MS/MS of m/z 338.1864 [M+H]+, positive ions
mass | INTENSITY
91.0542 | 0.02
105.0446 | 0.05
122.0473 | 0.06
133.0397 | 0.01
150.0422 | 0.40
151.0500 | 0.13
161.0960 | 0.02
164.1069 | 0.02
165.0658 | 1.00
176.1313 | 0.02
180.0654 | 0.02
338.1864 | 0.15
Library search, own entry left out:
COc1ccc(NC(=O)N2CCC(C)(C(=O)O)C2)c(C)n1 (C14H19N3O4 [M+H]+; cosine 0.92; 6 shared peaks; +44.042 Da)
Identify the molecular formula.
C20H23N3O2
Which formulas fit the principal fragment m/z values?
165.0658 C8H9N2O2+, 151.0500 C7H7N2O2+, 150.0422 C7H6N2O2+
What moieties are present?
methoxy; urea; benzene ring; pyridine
Please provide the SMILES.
COc1ccc(NC(=O)N2CC3(CCC3)C2c2ccccc2)c(C)n1
Identify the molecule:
N-(6-methoxy-2-methylpyridin-3-yl)-1-phenyl-2-azaspiro[3.3]heptane-2-carboxamide
Instrument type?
Orbitrap ID-X
Which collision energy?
merged NCE 20/30/60
